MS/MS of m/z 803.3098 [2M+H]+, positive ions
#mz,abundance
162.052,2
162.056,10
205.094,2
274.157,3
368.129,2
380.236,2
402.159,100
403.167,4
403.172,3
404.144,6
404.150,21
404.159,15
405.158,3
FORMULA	C21H24ClN3O3
PRECURSOR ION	C42H49Cl2N6O6+
SMILES	c1(C(=O)N2CCN(CCOc3ccc(Cl)cc3)CC2)cccc(NC(C)=O)c1
INSTRUMENT	Bruker timsTOF Pro 2
COLLISION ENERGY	40 eV
CCS	279.8
